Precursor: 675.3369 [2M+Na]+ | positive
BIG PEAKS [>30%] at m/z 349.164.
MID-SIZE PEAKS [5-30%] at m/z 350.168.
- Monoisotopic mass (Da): 326.1743
- Formula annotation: C18H22N4O2
- Peak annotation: 349.164 C18H22N4NaO2+
- Which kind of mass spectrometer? Bruker timsTOF Pro 2
- Collision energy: 20/40/60 eV combined
- CCS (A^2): 252.0
